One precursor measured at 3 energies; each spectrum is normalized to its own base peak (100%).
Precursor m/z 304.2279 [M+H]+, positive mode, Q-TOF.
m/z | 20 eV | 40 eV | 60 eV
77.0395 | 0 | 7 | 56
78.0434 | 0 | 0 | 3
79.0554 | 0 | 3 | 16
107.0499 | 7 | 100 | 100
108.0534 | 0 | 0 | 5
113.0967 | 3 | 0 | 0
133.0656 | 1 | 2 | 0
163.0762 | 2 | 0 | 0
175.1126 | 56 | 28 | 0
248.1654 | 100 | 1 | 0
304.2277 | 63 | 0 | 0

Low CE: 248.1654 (C15H22NO2+) most intense. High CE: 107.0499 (C7H7O+) most intense.
FORMULA	C19H29NO2
SMILES	CC1(C)CC(NCc2cccc(OC3CCCC3)c2)CCO1
NAME	N-{[3-(cyclopentyloxy)phenyl]methyl}-2,2-dimethyloxan-4-amine
